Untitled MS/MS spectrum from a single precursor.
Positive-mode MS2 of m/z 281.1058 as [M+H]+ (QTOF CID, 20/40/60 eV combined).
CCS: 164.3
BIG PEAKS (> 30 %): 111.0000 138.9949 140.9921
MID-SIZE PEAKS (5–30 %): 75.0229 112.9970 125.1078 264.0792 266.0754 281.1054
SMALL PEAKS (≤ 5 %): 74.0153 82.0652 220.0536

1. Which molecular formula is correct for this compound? C14H17ClN2O2
2. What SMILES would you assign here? NC(=O)CC1CCN(C(=O)c2cccc(Cl)c2)CC1
